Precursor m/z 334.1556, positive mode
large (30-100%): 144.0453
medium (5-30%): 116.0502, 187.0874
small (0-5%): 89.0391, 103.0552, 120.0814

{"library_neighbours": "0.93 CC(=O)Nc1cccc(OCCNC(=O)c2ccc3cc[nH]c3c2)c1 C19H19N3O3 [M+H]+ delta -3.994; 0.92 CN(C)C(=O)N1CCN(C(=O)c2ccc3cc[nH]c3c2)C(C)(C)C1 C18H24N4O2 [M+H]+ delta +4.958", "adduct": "[M+H]+", "neutral_mass": "333.1477", "candidate_formulas": "C20H19N3O2 (+1.8 ppm), C9H22ClF2N7O2 (-2.5 ppm), C10H26ClFN5O2P (-4.0 ppm), C14H21F2N3O4 (-5.1 ppm), C17H20F5N (-9.8 ppm); 47 CHNOPSFCl formulas within 10 ppm", "formula": "C20H19N3O2", "fragments": "187.0874 C11H11N2O+, 144.0453 C9H6NO+, 116.0502 C8H6N+", "rdbe": "13", "groups": "amide; lactam; nitrile; benzene ring; piperazine", "smiles": "Cc1ccccc1C1C(=O)NCCN1C(=O)c1cccc(CC#N)c1", "instrument": "Bruker timsTOF Pro 2", "collision_energy": "40 eV", "ccs": "174.7"}
